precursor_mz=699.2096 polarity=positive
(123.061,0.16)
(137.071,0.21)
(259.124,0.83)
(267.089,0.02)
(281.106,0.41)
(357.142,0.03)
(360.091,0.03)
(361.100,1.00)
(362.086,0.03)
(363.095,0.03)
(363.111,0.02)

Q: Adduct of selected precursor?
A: [2M+Na]+
Q: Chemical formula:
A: C16H19FN2O3S
Q: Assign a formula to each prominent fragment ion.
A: 281.106 C15H15FN2NaO+; 259.124 C15H16FN2O+; 137.071 C7H9N2O+; 123.061 C8H8F+
Q: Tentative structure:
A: COc1cc(NC(C)c2ccccc2F)ccc1NS(C)(=O)=O
Q: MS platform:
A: Bruker timsTOF Pro 2
Q: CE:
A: 20/40/60 eV combined
Q: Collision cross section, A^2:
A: 251.9
